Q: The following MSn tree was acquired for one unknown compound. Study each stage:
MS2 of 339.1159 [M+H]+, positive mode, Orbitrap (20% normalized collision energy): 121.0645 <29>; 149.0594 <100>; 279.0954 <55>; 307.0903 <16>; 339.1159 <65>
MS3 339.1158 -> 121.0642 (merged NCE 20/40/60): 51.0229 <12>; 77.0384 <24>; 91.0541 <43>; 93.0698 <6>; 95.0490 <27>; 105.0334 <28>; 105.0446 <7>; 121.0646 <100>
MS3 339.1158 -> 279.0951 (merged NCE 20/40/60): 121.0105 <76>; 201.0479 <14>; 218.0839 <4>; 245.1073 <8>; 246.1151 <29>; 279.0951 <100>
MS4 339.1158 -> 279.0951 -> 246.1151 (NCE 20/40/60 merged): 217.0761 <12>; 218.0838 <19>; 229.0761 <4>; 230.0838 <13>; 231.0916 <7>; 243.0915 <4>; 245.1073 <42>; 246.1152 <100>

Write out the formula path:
C19H19N2O2S+ -(C11H10N2OS)-> C8H9O+
C19H19N2O2S+ -(C2H4O2)-> C17H15N2S+ -(HS)-> C17H14N2+
1. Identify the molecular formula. C19H18N2O2S
2. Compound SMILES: O(C)C(=O)C(Sc1nc2c(cc1C#N)CCCC2)c1ccccc1
